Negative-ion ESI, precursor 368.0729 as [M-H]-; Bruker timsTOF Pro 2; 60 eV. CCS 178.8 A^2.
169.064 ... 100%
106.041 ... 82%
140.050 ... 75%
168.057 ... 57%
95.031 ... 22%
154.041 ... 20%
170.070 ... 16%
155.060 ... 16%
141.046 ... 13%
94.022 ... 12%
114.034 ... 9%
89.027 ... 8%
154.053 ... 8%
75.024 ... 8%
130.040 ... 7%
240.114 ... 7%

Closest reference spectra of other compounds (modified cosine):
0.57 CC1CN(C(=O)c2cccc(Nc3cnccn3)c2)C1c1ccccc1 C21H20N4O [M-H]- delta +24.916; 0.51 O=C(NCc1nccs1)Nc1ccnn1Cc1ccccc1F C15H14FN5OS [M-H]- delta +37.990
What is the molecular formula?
C15H16FN3O5S
Connectivity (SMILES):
Cc1c(NS(=O)(=O)c2ccc(C(=O)O)cc2F)cnn1C1CCOC1
Name:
3-fluoro-4-{[5-methyl-1-(oxolan-3-yl)-1H-pyrazol-4-yl]sulfamoyl}benzoic acid
